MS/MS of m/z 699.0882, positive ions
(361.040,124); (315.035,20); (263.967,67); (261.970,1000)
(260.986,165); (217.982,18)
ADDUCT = [2M+Na]+
FORMULA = C15H15ClN2O3S
FRAGMENTS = 260.986 C10H7ClN2NaOS+
SMILES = c1ccc(-c2nc(C(=O)NC(C)(CC)C(=O)O)cs2)c(Cl)c1
INSTRUMENT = Bruker timsTOF Pro 2
COLLISION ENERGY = 60 eV
CCS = 251.7
